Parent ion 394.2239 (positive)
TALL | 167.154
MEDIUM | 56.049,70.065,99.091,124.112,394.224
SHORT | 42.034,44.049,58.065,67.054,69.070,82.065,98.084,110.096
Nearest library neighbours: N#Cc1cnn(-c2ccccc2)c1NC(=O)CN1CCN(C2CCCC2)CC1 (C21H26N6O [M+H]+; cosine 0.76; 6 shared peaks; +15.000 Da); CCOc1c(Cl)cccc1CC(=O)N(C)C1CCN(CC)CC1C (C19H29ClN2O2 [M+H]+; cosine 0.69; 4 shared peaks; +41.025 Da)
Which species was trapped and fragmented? [M+H]+
What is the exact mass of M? 393.2165
Provide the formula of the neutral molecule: C22H27N5O2
Proposed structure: Cc1onc(-c2ccccc2)c1-c1nnc(CN2CCN(C3CCCC3)CC2)o1
Instrument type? Orbitrap ID-X, MSn scans merged into one pseudo-MS2
Collision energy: merged NCE 20/30/40/60
